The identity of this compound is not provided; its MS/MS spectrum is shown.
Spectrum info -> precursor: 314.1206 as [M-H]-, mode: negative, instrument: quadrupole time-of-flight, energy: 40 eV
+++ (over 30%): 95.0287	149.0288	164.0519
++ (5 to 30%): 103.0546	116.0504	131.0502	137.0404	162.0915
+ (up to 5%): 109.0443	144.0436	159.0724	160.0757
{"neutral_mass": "315.1271", "precursor_ion": "C18H17FNO3-", "formula": "C18H18FNO3", "groups": "carboxylic acid, amide, benzene ring, aryl fluoride", "name": "4-(2-{[(2-fluorophenyl)methyl](methyl)carbamoyl}ethyl)benzoic acid", "smiles": "CN(Cc1ccccc1F)C(=O)CCc1ccc(C(=O)O)cc1"}
